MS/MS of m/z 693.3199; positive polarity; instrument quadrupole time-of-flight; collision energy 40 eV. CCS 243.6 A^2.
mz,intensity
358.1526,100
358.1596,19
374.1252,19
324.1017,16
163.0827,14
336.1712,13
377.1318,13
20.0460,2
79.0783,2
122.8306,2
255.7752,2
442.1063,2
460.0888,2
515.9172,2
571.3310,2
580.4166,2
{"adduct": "[2M+Na]+", "formula": "C17H22FN3O3", "rdbe": "8"}
